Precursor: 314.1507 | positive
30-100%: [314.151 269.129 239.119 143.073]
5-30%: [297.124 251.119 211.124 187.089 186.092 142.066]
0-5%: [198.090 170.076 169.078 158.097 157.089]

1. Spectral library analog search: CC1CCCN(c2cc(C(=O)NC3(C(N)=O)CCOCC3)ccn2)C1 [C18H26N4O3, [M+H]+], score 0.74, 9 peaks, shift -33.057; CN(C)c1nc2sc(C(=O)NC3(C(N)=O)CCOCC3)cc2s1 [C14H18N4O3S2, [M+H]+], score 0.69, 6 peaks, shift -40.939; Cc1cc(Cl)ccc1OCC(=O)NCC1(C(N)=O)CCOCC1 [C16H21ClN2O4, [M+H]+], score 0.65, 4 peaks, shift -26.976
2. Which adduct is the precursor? [M+H]+
3. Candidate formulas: C11H25Cl2N5O (-0.6 ppm), C17H19N3O3 (+2.5 ppm), C14H26ClF2NS (-2.7 ppm), C13H25ClFNO4 (-7.0 ppm); 34 CHNOPSFCl formulas within 10 ppm
4. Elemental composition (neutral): C17H19N3O3
5. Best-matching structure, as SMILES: Cc1ccnc2ccc(C(=O)NC3(C(N)=O)CCOCC3)cc12
6. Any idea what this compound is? N-(4-carbamoyloxan-4-yl)-4-methylquinoline-6-carboxamide
7. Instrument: Bruker timsTOF Pro 2
8. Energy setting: 20/40/60 eV combined
9. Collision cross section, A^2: 179.5
